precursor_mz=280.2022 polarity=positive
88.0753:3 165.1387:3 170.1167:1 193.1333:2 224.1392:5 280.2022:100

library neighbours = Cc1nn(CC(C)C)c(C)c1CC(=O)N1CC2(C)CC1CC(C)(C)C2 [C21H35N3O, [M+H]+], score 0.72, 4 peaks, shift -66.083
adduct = [M+H]+
neutral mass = 279.1947
formula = C15H25N3O2
fragments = 224.1392 C11H18N3O2+; 165.1387 C10H17N2+
groups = amide, alcohol, pyrazole
smiles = Cc1nn(CC(C)C)c(C)c1CC(=O)N1CC(C)(O)C1
instrument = Orbitrap ID-X
collision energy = 20% (normalized)
